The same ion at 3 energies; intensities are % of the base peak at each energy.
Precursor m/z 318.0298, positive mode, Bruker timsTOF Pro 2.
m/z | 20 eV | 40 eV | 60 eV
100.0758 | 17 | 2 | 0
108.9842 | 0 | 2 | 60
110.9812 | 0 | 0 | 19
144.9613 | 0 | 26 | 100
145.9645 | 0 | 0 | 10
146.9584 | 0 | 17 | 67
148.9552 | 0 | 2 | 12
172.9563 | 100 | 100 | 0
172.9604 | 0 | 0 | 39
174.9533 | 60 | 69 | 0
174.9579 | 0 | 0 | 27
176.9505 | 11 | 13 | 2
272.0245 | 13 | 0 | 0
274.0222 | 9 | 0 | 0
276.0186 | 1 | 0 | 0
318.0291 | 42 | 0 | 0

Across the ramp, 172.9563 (C7H3Cl2O+) is the base peak at the low end and 144.9613 (C6H3Cl2+) at the high end.
- Adduct: [M+H]+
- Formula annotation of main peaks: 272.0245 C12H12Cl2NO2+; 172.9563 C7H3Cl2O+; 144.9613 C6H3Cl2+; 108.9842 C6H2Cl+; 100.0758 C5H10NO+
- Provide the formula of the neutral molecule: C13H13Cl2NO4
- SMILES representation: COC1(C(=O)O)CCN(C(=O)c2cccc(Cl)c2Cl)C1
